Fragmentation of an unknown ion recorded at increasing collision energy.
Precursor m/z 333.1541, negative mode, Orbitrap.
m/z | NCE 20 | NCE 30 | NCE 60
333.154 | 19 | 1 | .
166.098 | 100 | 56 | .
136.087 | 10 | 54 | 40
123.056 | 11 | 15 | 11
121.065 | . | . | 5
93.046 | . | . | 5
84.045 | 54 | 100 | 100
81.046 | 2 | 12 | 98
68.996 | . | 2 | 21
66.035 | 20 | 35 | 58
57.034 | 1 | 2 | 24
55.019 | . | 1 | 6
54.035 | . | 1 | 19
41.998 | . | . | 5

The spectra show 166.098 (C8H12N3O-) as the strongest signal at low energy, with 84.045 (C4H6NO-) taking its place at high energy.
1. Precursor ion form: [M-H]-
2. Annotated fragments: 166.098 C8H12N3O-, 136.087 C7H10N3-, 123.056 C6H7N2O-, 84.045 C4H6NO-, 81.046 C4H5N2-, 68.996 CF3-, 66.035 C4H4N-, 57.034 C3H5O-
3. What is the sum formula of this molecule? C14H21F3N4O2
4. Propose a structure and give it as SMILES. CC(C)C(NC(=O)N1CCOC(c2ccnn2C)C1)C(F)(F)F
